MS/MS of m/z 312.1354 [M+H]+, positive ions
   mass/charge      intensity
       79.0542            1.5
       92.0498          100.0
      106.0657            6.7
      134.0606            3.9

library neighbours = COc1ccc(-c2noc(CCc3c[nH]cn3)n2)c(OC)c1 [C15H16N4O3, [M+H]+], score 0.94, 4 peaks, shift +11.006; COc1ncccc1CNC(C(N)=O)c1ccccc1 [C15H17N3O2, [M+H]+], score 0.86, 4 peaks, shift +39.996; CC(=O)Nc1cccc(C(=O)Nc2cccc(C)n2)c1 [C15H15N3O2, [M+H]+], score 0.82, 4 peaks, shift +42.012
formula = C17H17N3O3
fragments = 134.0606 C8H8NO+, 106.0657 C7H8N+, 92.0498 C6H6N+
groups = amide, benzene ring, pyridine
smiles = CNC(=O)C1CN(C(=O)c2cccc(C)n2)c2ccccc2O1
instrument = Bruker timsTOF Pro 2
collision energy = 60 eV
ccs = 165.4
